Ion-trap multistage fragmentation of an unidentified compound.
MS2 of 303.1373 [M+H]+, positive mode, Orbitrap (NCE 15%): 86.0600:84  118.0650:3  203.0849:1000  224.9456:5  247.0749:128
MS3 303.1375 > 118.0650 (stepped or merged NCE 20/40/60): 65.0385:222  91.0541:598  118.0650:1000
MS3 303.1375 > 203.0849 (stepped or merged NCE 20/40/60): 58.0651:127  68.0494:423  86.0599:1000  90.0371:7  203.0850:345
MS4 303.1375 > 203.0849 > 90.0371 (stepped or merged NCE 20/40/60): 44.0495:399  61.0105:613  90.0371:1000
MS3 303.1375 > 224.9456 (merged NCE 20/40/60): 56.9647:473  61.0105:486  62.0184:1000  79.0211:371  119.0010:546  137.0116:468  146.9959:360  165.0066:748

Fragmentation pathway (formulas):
C13H23N2O4S+ -(C5H15NO4S)-> C8H8N+
C13H23N2O4S+ -(C5H8O2)-> C8H15N2O2S+ -(C5H7NO2)-> C3H8NS+
- Top-ranked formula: C13H22N2O4S
- Candidate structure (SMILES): CC(C)(C)OC(=O)N1CC(O)CC1C(=O)N1CCSC1
